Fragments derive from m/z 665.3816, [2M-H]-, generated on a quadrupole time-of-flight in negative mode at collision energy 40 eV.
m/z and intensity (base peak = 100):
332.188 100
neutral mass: 333.1940
formula: C19H27NO4
fragments: 332.188 C19H26NO4-
smiles: CC(C)(C)C1OCCCC1CNC(=O)Cc1cccc(C(=O)O)c1
